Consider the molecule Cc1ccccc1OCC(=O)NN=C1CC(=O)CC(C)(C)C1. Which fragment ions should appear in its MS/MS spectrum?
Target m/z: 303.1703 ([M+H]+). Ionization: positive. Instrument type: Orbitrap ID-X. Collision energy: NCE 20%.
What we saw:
intense at m/z 128.1068,303.1698.
moderate at m/z 167.1178,195.1127.
faint at m/z 83.0489,155.1179,181.0972,196.1205.
